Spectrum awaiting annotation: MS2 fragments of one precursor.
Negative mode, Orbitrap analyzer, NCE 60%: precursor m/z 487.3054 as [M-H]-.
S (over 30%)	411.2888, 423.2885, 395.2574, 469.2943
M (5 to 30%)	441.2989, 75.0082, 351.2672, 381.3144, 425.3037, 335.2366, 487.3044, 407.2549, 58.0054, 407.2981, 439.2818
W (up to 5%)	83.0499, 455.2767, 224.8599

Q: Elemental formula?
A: C29H44O6
Q: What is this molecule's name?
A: Polygalic acid
Q: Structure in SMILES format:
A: C(=O)(O)C12CCC3=C(CCC4C3(C)CCC3C4(C)CC(O)C(O)C3(C)C(=O)O)C1CC(C)(C)CC2
